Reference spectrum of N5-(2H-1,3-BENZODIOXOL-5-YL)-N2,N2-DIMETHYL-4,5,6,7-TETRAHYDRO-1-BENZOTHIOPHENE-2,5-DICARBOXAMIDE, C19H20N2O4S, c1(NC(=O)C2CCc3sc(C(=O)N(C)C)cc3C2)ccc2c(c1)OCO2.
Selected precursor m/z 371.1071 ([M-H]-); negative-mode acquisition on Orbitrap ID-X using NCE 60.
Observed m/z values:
Big peaks [above 30% of base peak]: 107.0369 / 108.0448 / 134.0240 / 135.0268
Mid-size peaks [5-30%]: 118.0291 / 136.0397 / 163.0213 / 208.0790
